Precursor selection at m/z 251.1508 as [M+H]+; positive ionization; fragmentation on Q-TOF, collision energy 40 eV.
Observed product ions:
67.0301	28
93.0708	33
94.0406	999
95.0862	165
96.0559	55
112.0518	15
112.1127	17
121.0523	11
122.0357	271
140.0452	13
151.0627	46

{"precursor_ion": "C12H19N4O2+", "formula": "C12H18N4O2", "smiles": "Nc1nccnc1C(=O)NCC1CCCCC1O"}
